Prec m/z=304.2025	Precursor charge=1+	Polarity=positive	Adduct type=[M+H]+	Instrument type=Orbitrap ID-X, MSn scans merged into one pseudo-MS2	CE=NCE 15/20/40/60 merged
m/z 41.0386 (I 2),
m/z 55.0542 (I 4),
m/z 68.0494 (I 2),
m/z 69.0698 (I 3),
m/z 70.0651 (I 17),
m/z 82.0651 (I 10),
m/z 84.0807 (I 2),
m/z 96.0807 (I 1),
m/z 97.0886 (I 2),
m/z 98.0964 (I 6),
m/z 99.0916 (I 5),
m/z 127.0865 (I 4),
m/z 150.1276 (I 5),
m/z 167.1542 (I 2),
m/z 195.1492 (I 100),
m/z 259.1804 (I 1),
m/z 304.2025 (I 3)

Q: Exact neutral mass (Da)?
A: 303.1947
Q: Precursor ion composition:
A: C17H26N3O2+
Q: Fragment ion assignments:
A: 195.1492 C11H19N2O+, 150.1276 C10H16N+, 127.0865 C6H11N2O+, 99.0916 C5H11N2+, 98.0964 C6H12N+, 82.0651 C5H8N+, 70.0651 C4H8N+, 55.0542 C4H7+
Q: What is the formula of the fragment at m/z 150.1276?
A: C10H16N+
Q: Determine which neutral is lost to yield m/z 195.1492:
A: C6H7NO
Q: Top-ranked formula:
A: C17H25N3O2
Q: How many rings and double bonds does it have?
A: 7
Q: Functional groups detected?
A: lactam; tertiary amine; pyridine; piperidine
Q: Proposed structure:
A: Cc1cnccc1OCC1CCN(C2CCCNC2=O)CC1
